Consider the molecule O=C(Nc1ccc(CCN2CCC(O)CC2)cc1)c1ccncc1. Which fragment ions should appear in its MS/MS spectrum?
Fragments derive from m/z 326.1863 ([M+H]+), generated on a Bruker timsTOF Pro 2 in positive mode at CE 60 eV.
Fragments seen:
mz,intensity,formula
77.038,16,C6H5+
78.034,100,C5H4N+
80.049,3,C5H6N+
91.054,11,C7H7+
93.070,9,C7H9+
96.044,4,
103.054,17,C8H7+
105.045,4,C6H5N2+
106.029,75,C6H4NO+
121.065,23,
197.107,3,C13H13N2+
207.091,3,C14H11N2+
